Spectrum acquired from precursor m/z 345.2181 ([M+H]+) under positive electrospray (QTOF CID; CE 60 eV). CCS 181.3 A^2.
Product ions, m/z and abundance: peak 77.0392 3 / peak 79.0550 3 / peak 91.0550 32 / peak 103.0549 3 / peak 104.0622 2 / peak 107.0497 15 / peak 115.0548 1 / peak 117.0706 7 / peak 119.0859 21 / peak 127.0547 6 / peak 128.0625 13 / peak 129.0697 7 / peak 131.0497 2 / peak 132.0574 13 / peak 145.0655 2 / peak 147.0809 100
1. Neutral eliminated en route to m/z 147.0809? C10H18N2O2
2. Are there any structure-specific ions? 107.0497 = hydroxybenzyl, 91.0550 = benzyl/tropylium, 77.0392 = phenyl
3. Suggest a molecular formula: C20H28N2O3
4. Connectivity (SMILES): C1(OC)CC(C(=O)N2CCCC2)N(CCc2ccc3c(c2)CCO3)C1
